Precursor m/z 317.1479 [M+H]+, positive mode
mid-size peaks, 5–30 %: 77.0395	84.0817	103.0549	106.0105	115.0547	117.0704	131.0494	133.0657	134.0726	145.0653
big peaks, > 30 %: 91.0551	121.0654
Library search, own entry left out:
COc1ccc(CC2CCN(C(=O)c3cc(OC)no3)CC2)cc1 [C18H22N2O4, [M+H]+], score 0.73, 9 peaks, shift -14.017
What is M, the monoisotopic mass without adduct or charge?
316.1399
Molecular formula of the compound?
C15H19F3N2O2
Precursor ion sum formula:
C15H20F3N2O2+
Major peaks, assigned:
145.0653 C10H9O+; 134.0726 C9H10O+; 131.0494 C9H7O+; 117.0704 C9H9+; 115.0547 C9H7+; 106.0105 C3H2F2NO+; 84.0817 C5H10N+
Write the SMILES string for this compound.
COc1ccc(C2CCN(C(=O)NCC(F)(F)F)CC2)cc1
Instrument:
Bruker timsTOF Pro 2
Collision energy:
60 eV
Collision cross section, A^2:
176.5
